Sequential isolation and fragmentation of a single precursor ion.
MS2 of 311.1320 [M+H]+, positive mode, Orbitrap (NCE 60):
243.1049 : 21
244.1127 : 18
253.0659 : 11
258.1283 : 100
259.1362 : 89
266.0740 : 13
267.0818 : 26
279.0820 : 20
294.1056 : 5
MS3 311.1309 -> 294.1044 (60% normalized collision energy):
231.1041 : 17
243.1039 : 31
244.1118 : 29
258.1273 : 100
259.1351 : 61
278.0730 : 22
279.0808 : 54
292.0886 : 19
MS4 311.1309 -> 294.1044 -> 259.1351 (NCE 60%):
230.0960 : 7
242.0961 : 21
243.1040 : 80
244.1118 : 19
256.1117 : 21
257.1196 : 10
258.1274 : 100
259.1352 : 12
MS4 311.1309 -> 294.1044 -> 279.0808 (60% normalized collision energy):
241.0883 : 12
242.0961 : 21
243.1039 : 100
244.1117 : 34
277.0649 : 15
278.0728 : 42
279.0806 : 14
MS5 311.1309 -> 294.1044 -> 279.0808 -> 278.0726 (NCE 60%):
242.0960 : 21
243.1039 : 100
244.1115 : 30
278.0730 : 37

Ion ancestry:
C19H20ClN2+ -(H3N)-> C19H17ClN+ -(Cl)-> C19H17N+
C19H20ClN2+ -(H3N)-> C19H17ClN+ -(CH3)-> C18H14ClN+ -(H)-> C18H13ClN+
State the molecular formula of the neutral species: C19H19ClN2. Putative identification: Desloratadine. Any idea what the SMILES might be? Clc1ccc2c(c1)CCc1cccnc1C2=C1CCNCC1.
